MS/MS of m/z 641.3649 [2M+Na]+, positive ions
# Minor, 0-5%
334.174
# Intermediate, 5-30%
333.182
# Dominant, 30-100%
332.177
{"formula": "C16H27N3OS", "fragments": "332.177 C16H27N3NaOS+", "instrument": "Bruker timsTOF Pro 2", "collision_energy": "40 eV", "ccs": "273.2"}
